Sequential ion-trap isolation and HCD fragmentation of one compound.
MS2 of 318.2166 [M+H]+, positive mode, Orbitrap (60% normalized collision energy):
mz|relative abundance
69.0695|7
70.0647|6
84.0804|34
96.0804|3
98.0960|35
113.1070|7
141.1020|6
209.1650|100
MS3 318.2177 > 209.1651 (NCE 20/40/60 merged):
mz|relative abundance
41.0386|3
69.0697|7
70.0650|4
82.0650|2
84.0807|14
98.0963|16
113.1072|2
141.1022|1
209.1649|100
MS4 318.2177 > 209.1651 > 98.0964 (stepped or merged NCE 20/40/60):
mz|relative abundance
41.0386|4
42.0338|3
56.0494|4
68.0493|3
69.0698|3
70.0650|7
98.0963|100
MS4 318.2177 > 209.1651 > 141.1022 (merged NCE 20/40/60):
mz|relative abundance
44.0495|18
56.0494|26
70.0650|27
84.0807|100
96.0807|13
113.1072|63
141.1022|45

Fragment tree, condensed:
C18H28N3O2+ -(C6H7NO)-> C12H21N2O+ -(C6H9NO)-> C6H12N+
C18H28N3O2+ -(C6H7NO)-> C12H21N2O+ -(C5H8)-> C7H13N2O+
Predicted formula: C18H27N3O2. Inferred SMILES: Cc1cccnc1OCC1CCN(C2CCCCNC2=O)CC1.
